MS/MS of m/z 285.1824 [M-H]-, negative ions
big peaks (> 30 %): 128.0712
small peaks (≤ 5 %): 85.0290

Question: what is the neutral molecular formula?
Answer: C14H26N2O4
Question: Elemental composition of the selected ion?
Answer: C14H25N2O4-
Question: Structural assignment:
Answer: CCC(CC)(CNC(=O)N1CCC(C)(C(=O)O)C1)OC
Question: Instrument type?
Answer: Orbitrap ID-X
Question: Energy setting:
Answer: 60% (normalized)
